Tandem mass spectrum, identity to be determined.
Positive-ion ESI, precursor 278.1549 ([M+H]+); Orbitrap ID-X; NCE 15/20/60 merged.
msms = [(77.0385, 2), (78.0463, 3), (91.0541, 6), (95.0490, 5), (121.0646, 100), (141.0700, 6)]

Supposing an [M+H]+ ion, M works out to 278.1549 - 1.0073 = 277.1476 Da.
Candidate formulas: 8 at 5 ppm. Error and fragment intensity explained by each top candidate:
C16H20FNO2 -0.7 ppm, 100%
C19H19NO +3.5 ppm, 100%
C9H17F2N7O +4.9 ppm, 100%
Equal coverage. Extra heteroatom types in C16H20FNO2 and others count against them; C19H19NO stands (+3.5 ppm, RDBE 11).
Key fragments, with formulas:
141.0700 C11H9+, loss of C8H11NO
121.0646 C8H9O+, loss of C11H11N; methoxybenzyl
95.0490 C6H7O+, loss of C13H13N
91.0541 C7H7+, loss of C12H13NO; benzyl/tropylium
78.0463 C6H6+, loss of C13H14NO
Likely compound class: Benzenoids / Naphthalenes
Record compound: N-(4-Methoxybenzyl)-1-(naphthalen-1-yl)methanamine [C19H19NO] COc1ccc(CNCc2cccc3ccccc23)cc1
